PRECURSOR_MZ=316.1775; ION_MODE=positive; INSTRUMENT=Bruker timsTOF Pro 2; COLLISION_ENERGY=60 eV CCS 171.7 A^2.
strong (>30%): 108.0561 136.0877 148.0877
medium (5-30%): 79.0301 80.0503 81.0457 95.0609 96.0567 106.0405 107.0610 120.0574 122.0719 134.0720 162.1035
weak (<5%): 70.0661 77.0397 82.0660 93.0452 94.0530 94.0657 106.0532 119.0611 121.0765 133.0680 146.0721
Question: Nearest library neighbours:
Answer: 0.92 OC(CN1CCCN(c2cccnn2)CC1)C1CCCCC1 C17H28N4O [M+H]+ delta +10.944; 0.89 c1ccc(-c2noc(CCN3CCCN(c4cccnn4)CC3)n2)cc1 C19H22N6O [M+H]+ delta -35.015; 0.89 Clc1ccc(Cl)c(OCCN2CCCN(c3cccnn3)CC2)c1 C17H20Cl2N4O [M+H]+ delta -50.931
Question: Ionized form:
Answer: [M+H]+
Question: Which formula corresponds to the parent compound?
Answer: C16H21N5O2
Question: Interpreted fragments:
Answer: 148.0877 C8H10N3+; 136.0877 C7H10N3+; 108.0561 C5H6N3+
Question: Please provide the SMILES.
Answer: c1cnnc(N2CCCN(Cc3noc4c3COCC4)CC2)c1
